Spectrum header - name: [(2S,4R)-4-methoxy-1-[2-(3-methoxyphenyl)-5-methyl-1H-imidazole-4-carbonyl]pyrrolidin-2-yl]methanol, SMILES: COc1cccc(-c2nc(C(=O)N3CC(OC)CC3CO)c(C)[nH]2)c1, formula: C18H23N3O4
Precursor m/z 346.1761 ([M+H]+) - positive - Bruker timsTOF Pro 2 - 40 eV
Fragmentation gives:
215.082:100 160.077:9 233.093:5 200.059:5 132.103:5
Collision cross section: 184.5
